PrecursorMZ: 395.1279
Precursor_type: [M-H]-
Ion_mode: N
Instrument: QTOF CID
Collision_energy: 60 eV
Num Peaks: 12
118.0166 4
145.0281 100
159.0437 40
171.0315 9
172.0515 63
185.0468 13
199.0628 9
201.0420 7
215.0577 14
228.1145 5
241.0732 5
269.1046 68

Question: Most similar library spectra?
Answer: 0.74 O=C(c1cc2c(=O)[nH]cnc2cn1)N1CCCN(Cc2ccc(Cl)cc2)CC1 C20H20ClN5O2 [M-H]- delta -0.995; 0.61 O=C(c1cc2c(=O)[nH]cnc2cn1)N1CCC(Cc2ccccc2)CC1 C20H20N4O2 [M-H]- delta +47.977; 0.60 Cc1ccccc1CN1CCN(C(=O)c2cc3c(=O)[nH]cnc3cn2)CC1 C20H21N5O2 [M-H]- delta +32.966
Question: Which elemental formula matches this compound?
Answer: C21H21ClN4O2
Question: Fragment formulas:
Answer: 269.1046 C14H13N4O2-, 215.0577 C10H7N4O2-, 185.0468 C9H5N4O-
Question: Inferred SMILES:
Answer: C1CCCCC(Cc2ccccc2Cl)N1C(=O)c1cc2c(=O)[nH]cnc2cn1
